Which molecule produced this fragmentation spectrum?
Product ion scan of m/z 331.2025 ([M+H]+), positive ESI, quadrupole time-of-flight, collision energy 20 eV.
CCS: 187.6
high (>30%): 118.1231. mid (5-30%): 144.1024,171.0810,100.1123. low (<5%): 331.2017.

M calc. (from [M+H]+): 331.2025 - 1.0073 = 330.1952 Da
Within 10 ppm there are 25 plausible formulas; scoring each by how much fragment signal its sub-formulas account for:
C16H27FN2O4 -0.8 ppm, 93%
C10H28FN6O3P +2.3 ppm, 100%
C19H26N2O3 +2.7 ppm, 100%
C9H24F2N8O3 +3.9 ppm, 100%
Parsimony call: C19H26N2O3 (+2.7 ppm, RDBE 8) beats C9H24F2N8O3, which covers the fragments equally but needs more heteroatom kinds.
Consistent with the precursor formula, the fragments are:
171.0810 C12H11O+, loss of C7H16N2O2
144.1024 C7H14NO2+, loss of C12H13NO
118.1231 C6H16NO+, loss of C13H11NO2
100.1123 C6H14N+, loss of C13H13NO3
Conclusion: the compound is COc1ccc2cc(CNC(=O)N(CC(C)O)C(C)C)ccc2c1, formula C19H26N2O3.
